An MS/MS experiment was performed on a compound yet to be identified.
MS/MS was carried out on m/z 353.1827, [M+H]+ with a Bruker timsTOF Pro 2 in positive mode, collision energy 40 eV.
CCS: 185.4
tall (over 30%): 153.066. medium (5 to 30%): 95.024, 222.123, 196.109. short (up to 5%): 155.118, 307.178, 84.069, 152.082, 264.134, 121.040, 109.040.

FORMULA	C16H24N4O5
SMILES	COCCn1ccc(C(=O)N2CCN(C3(C(=O)O)CCOC3)CC2)n1
